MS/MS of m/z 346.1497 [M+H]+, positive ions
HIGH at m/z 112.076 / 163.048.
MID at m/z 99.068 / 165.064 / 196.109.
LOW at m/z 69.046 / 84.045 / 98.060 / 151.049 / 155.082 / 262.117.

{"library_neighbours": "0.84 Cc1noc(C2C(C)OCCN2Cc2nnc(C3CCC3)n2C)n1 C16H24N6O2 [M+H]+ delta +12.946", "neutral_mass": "345.1413", "formula": "C14H18F3N5O2", "smiles": "Cc1noc(C2C(C)OCCN2Cc2nccn2CC(F)(F)F)n1", "instrument": "Bruker timsTOF Pro 2", "collision_energy": "40 eV", "ccs": "170.7"}
